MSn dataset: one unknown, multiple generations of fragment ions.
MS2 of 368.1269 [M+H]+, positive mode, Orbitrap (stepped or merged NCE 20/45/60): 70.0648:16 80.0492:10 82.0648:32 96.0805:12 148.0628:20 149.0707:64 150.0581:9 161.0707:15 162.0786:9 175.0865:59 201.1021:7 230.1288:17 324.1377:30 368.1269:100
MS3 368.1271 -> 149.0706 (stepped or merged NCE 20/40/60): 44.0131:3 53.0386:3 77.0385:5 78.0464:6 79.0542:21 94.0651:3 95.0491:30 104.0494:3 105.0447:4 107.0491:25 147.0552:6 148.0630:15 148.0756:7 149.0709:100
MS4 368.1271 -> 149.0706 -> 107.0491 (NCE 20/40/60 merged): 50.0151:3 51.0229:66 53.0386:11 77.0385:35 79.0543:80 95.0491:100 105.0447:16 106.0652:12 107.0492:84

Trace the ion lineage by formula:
C16H22N3O5S+ -(C8H13NO4S)-> C8H9N2O+ -(CH2N2)-> C7H7O+
Empirical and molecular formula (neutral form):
C16H21N3O5S
2D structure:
Cc1ccc2oc(N3CCN(CCS(=O)(=O)CC(=O)O)CC3)nc2c1
